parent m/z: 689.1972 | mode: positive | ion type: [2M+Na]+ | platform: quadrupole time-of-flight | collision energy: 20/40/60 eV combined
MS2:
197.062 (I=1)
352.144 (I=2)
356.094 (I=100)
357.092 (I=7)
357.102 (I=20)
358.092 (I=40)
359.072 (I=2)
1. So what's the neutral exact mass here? 333.1044
2. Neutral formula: C17H17ClFN3O
3. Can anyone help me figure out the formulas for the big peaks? 356.094 C17H17ClFN3NaO+
